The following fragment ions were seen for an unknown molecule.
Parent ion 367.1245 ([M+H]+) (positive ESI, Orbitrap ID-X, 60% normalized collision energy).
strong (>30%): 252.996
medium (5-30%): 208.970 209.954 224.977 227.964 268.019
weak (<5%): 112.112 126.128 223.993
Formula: C18H23ClN2O2S
Smiles: COc1c(C(=O)NCCN2CCCCC2C)sc2cc(Cl)ccc12
